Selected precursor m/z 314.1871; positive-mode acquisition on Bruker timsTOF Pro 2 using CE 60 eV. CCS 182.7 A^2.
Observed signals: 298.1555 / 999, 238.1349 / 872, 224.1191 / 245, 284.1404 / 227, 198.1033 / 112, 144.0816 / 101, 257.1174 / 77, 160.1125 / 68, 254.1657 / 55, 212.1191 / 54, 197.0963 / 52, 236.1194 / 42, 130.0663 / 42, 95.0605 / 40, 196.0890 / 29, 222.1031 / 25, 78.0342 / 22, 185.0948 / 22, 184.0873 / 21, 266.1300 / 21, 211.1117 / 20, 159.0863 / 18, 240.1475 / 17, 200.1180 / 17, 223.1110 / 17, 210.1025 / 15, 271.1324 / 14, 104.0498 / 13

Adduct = [M+H]+
Neutral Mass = 313.1790
Precursor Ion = C18H24N3O2+
Fragments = 298.1555 C17H20N3O2+, 284.1404 C16H18N3O2+, 257.1174 C14H15N3O2+, 254.1657 C16H20N3+, 238.1349 C15H16N3+, 224.1191 C14H14N3+, 212.1191 C13H14N3+, 198.1033 C12H12N3+
Formula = C18H23N3O2
Rdbe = 9
Groups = ester, methoxy, benzene ring
Smiles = COC(=O)C1CCn2c(nnc2-c2ccc(C(C)(C)C)cc2)C1
Name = methyl 3-(4-tert-butylphenyl)-5H,6H,7H,8H-[1,2,4]triazolo[4,3-a]pyridine-7-carboxylate
